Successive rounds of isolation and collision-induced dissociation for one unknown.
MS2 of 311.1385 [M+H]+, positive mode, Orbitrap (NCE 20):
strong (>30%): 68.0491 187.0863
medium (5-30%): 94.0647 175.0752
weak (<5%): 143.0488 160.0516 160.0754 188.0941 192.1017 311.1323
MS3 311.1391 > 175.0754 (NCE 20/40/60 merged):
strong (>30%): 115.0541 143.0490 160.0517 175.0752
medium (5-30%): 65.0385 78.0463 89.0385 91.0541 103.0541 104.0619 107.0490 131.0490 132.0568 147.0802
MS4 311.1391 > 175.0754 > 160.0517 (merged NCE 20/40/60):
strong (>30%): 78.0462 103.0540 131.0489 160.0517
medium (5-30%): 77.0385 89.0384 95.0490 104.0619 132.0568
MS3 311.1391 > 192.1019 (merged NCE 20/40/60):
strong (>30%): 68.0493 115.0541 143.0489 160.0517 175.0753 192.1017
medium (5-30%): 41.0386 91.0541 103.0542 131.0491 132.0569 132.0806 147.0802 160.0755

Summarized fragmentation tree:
C18H19N2O3+ -(C7H8N2O)-> C11H11O2+ -(CH3)-> C10H8O2+
C18H19N2O3+ -(C7H5NO)-> C11H14NO2+
Question: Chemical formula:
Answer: C18H18N2O3
Question: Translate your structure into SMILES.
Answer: COc1ccccc1OCC#CCNC(=O)Nc1ccccc1
